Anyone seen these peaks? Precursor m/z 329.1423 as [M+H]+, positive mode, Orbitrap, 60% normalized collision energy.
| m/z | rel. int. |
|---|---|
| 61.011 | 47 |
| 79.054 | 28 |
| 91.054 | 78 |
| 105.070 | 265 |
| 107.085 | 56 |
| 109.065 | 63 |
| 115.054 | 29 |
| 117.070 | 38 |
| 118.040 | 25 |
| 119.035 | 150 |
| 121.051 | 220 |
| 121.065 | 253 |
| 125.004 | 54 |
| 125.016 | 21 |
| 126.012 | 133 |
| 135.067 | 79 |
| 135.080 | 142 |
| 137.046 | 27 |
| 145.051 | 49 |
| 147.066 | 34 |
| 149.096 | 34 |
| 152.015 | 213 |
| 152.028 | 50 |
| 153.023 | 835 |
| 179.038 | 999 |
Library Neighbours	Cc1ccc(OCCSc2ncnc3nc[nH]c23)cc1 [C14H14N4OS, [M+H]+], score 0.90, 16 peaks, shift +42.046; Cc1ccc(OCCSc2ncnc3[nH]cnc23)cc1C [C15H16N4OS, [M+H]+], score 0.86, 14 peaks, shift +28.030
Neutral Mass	328.1358
Candidate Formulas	C13H25FO6S (-1.7 ppm), C16H24O5S (+1.8 ppm), C17H20N4OS (-2.3 ppm), C14H26F2O2S2 (+2.4 ppm); 25 CHNOPSFCl formulas within 5 ppm
Formula	C17H20N4OS
Diagnostic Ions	91.054 = benzyl/tropylium
Smiles	Cc1ccc(C(C)C)c(OCCSc2ncnc3nc[nH]c23)c1
